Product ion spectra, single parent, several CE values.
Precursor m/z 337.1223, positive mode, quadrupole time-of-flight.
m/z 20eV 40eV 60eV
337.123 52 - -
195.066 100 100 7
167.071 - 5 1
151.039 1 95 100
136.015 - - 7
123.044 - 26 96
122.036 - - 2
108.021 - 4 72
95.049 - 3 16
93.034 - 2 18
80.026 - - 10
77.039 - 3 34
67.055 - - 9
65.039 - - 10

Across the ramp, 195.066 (C10H11O4+) is the base peak at the low end and 151.039 (C8H7O3+) at the high end.
{"adduct": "[M+H]+", "fragments": "195.066 C10H11O4+; 151.039 C8H7O3+; 123.044 C7H7O2+; 95.049 C6H7O+; 93.034 C6H5O+; 77.039 C6H5+", "formula": "C16H20N2O4S", "smiles": "CCc1nc(NC(=O)c2ccc(OC)c(OCCO)c2)sc1C"}
